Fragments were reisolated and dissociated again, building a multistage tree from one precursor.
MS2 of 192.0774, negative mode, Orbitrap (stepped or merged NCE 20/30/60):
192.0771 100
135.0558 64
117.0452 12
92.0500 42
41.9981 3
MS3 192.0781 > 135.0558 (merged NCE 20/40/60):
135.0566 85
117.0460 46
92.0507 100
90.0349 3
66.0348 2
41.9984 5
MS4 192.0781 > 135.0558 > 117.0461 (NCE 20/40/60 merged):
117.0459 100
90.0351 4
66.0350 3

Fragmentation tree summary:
C9H10N3O2- -(C2H3NO)-> C7H7N2O- -(H2O)-> C7H5N2-
Fragmented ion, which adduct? [M-H]-. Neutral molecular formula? C9H11N3O2. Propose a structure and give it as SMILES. NCC(=O)Nc1ccc(C(N)=O)cc1. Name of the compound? 4-(2-aminoacetamido)benzamide.
